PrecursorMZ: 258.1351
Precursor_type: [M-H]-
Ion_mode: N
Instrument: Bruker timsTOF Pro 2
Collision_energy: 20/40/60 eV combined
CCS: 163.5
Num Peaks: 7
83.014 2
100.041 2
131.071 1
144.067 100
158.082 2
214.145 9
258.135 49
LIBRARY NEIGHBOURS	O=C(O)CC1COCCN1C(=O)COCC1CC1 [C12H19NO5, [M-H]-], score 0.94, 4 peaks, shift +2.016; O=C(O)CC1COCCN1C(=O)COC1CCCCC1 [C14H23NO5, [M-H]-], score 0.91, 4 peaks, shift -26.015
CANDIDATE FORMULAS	C8H17F4N5 (+1.4 ppm), C12H21NO5 (+1.6 ppm), C13H25NS2 (-1.8 ppm), C10H18FN5O2 (-8.0 ppm), C11H22N3O2P (-10.0 ppm); 7 CHNOPSFCl formulas within 10 ppm
FORMULA	C12H21NO5
NEUTRAL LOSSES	CO2 (carbon dioxide) to 214.145
SMILES	O1CCN(C(=O)COC(C)(C)C)C(CC(=O)O)C1
